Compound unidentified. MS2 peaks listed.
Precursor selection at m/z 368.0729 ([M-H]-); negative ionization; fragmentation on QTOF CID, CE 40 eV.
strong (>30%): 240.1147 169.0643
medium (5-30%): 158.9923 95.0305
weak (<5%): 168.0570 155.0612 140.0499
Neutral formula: C15H16FN3O5S
Structural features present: carboxylic acid; sulfonamide; benzene ring; pyrazole; aryl fluoride
Which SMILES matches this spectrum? C1COCC1n1ncc(NS(=O)(=O)c2ccc(C(=O)O)cc2F)c1C
What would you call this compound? 3-fluoro-4-{[5-methyl-1-(oxolan-3-yl)-1H-pyrazol-4-yl]sulfamoyl}benzoic acid
